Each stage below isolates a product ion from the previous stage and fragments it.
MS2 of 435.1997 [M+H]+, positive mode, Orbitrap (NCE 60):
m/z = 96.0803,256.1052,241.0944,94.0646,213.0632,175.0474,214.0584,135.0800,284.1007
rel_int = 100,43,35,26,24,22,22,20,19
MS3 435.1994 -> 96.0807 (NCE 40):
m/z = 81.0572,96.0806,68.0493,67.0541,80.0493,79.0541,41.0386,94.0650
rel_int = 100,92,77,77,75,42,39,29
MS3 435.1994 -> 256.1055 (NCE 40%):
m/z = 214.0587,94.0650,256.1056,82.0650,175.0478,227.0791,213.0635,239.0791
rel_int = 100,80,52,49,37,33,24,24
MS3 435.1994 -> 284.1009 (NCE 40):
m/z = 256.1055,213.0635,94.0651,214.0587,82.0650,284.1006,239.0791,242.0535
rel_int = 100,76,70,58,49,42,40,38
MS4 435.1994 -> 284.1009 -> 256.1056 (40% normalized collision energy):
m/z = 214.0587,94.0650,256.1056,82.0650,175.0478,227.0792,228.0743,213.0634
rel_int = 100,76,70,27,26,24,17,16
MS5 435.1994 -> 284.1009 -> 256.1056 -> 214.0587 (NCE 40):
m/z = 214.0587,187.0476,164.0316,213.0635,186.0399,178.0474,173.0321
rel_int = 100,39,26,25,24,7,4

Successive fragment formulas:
C22H26F3N4O2+ -(C16H16F3N3O2)-> C6H10N+
C22H26F3N4O2+ -(C10H13NO2)-> C12H13F3N3+
C22H26F3N4O2+ -(C9H13NO)-> C13H13F3N3O+ -(CO)-> C12H13F3N3+ -(C3H6)-> C9H7F3N3+
Empirical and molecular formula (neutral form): C22H25F3N4O2
Please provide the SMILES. COc1ccc(CCNC(=O)N2CCC3CN(c4ccc(C(F)(F)F)cn4)CC32)cc1
Putative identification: N-[2-(4-methoxyphenyl)ethyl]-5-[5-(trifluoromethyl)pyridin-2-yl]-octahydropyrrolo[3,4-b]pyrrole-1-carboxamide
